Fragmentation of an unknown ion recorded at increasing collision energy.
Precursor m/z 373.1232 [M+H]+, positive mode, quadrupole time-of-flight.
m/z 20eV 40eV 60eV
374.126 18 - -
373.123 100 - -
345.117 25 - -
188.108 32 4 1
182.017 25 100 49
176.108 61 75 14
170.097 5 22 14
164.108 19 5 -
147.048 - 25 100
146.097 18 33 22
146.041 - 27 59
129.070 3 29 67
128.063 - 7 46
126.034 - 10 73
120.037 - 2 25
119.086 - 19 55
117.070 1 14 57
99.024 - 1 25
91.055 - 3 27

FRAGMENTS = 176.108 C11H14NO+; 164.108 C10H14NO+; 117.070 C9H9+
FORMULA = C19H18ClFN4O
SMILES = c1cccc2c1C(CO)N(Cc1cn(-c3ccc(F)c(Cl)c3)nn1)CC2
